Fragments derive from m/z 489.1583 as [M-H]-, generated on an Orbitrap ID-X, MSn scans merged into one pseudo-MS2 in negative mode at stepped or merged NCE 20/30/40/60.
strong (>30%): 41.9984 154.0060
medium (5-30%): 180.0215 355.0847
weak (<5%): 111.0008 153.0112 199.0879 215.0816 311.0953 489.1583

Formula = C28H27ClN2O4
Smiles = CCc1ccc(N2C(=O)CC(N(CCc3ccc(OC)cc3)C(=O)c3ccc(Cl)cc3)C2=O)cc1
